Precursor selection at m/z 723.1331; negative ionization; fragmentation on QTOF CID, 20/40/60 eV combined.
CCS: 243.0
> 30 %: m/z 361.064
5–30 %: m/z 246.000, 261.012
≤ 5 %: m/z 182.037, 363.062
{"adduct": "[2M-H]-", "formula": "C14H19ClN2O5S", "smiles": "CCCC(NS(=O)(=O)c1cc(C(=O)NC)cc(Cl)c1C)C(=O)O"}
